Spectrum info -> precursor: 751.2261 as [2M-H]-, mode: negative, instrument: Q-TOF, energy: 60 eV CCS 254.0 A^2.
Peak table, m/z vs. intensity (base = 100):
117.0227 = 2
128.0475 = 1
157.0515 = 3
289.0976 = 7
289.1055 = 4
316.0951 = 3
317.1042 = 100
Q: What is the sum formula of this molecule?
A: C20H16N4O4
Q: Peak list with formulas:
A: 317.1042 C18H13N4O2-
Q: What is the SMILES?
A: c1(OCC(=O)O)ccc(NC(=O)c2ccc3c(c2)nnn3C)c2ccccc12
